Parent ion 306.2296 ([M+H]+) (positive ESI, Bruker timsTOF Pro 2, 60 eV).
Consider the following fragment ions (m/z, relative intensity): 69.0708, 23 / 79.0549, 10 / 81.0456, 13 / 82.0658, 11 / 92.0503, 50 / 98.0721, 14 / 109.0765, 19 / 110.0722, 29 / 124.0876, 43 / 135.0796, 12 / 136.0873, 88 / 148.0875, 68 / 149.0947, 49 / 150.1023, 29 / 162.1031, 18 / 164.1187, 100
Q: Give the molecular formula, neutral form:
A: C16H27N5O
Q: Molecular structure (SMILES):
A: CCc1nc(C2CCN(C(=O)N(C)C3CCCC3)CC2)n[nH]1
